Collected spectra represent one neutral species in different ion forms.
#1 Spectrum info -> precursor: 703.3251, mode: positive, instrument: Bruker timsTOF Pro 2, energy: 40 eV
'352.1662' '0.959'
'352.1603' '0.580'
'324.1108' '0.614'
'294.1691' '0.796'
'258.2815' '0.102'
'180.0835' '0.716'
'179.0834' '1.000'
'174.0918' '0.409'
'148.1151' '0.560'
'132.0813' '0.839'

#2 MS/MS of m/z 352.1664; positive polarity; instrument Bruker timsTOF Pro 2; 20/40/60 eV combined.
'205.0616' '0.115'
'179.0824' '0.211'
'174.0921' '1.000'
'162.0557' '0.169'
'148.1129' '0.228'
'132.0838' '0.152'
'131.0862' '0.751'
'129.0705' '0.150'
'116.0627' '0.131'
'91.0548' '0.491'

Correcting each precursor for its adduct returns 351.1589 from 703.3251 as [2M+H]+, 351.1591 from 352.1664 as [M+H]+.
FORMULA: C20H21N3O3
FRAGMENTS: from the [2M+H]+ precursor, 352.1662 C20H22N3O3+, 179.0834 C9H11N2O2+, 174.0918 C11H12NO+, 132.0813 C9H10N+
SMILES: c1ccc2c(c1)C(C)N(C(=O)NCCn1c(=O)oc3ccccc31)CC2
NAME: 1-methyl-N-[2-(2-oxo-2,3-dihydro-1,3-benzoxazol-3-yl)ethyl]-1,2,3,4-tetrahydroisoquinoline-2-carboxamide
